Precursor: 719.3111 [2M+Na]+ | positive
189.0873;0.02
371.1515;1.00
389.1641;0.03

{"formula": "C17H24N4O2S", "precursor_ion": "C34H48N8NaO4S2+", "fragments": "371.1515 C17H24N4NaO2S+", "instrument": "Bruker timsTOF Pro 2", "collision_energy": "60 eV", "ccs": "272.1"}
